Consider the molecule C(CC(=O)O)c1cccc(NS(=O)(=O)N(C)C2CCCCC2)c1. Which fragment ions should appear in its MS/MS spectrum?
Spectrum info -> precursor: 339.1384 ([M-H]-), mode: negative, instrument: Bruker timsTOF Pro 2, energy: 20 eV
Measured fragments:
strong (>30%): 226.0178 [C9H8NO4S-]
medium (5-30%): 118.0660 [C8H8N-] 146.0612 [C9H8NO-] 162.0559 [C9H8NO2-] 339.1396 [C16H23N2O4S-]
weak (<5%): 79.9580 [O3S-]
CCS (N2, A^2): 178.1
